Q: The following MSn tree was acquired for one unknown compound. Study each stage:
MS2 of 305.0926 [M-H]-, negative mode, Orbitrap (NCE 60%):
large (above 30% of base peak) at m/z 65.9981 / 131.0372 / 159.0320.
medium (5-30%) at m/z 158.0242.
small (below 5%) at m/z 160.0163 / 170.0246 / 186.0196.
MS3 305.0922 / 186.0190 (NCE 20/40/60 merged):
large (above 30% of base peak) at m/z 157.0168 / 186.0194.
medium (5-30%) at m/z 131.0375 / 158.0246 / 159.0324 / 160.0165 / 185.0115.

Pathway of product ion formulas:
C18H13N2O3-, minus C8H9N gives C10H4NO3-
formula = C18H14N2O3
smiles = N#CC(=Cc1ccc(O)c(O)c1)C(=O)N1CCc2ccccc21
name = Tyrphostin AG 528
